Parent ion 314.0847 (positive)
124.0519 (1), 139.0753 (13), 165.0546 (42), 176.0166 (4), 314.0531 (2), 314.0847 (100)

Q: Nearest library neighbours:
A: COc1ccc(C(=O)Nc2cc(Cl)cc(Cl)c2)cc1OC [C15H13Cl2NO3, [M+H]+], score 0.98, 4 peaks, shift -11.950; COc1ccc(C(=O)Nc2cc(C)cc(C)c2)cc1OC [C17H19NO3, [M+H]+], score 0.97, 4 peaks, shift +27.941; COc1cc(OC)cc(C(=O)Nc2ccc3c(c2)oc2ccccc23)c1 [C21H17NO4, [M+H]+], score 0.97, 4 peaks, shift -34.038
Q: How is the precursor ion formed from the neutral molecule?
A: [M+H]+
Q: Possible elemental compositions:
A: C8H17FN5O3PS (+0.2 ppm), C17H15NO3S (+0.5 ppm), C8H15F4NO7 (-3.3 ppm), C11H18Cl2FN3O2 (+4.5 ppm), C8H16ClN5O6 (-4.8 ppm); 27 CHNOPSFCl formulas within 5 ppm
Q: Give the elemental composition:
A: C17H15NO3S
Q: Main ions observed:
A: 176.0166 C9H6NOS+; 165.0546 C9H9O3+; 139.0753 C8H11O2+
Q: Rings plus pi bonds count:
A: 11
Q: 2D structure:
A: c1c(NC(=O)c2cc(OC)cc(OC)c2)ccc2sccc12
Q: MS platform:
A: Orbitrap ID-X
Q: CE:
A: NCE 20%
